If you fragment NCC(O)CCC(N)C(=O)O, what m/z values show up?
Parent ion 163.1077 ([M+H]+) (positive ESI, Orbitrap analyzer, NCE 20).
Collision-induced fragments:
mass | 128.0704 | 82.0649 | 100.0755 | 74.0234 | 84.0806 | 145.0971 | 146.0810 | 56.0494
Relative intensity | 100 | 74 | 37 | 13 | 11 | 10 | 9 | 9
ann | C6H10NO2+ | C5H8N+ | C5H10NO+ | C2H4NO2+ | C5H10N+ | C6H13N2O2+ | C6H12NO3+ | C3H6N+
